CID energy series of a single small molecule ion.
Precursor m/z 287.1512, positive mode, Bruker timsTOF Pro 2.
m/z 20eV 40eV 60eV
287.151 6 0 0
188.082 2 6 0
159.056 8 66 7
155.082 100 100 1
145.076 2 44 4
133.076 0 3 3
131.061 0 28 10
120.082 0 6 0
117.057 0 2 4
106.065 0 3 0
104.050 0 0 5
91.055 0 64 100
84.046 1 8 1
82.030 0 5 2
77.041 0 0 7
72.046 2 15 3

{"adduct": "[M+H]+", "fragments": "159.056 C9H7N2O+, 131.061 C8H7N2+, 91.055 C7H7+, 72.046 C3H6NO+", "formula": "C15H18N4O2", "smiles": "CCNC(=O)C1CN(c2nc(-c3ccc(C)cc3)no2)C1"}
